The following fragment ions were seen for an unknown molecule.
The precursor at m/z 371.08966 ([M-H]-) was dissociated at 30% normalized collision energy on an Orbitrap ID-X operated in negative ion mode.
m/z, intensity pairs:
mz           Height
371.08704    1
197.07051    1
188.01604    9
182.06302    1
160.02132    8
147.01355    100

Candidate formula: C19H20N2O2S2
Compound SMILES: O=C(CSc1c[nH]c2ccccc12)N1CCSC(c2ccco2)CC1
